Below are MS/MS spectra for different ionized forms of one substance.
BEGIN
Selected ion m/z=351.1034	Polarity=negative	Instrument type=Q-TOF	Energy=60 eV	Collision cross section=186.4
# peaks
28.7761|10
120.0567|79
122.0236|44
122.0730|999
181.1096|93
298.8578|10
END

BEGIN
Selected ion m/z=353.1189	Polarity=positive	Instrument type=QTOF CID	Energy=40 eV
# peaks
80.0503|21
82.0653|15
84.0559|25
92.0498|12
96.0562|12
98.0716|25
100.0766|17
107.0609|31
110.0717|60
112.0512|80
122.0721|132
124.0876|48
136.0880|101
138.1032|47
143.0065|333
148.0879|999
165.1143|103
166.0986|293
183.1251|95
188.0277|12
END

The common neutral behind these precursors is 352.1107 from 351.1034 as [M-H]-, 352.1116 from 353.1189 as [M+H]+.
Question: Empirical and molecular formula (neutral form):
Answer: C16H18ClFN4O2
Question: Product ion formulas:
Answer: from the [M-H]- precursor, 181.1096 C8H13N4O-; 120.0567 C6H6N3-
Question: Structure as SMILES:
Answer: Cc1n[nH]c(C2CCC(CNC(=O)Cc3ccc(F)cc3Cl)O2)n1
Question: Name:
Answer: 2-(2-chloro-4-fluorophenyl)-N-{[(2R,5S)-5-(3-methyl-1H-1,2,4-triazol-5-yl)oxolan-2-yl]methyl}acetamide
